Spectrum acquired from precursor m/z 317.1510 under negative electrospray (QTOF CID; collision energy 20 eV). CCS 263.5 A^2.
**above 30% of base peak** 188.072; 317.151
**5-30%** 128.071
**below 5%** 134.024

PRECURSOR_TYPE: [M-H]-. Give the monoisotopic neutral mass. 318.1580. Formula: C17H22N2O4. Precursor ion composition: C17H21N2O4-. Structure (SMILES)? CC(C)C(NC(=O)COCC1CC1)c1ccc2[nH]c(=O)oc2c1.
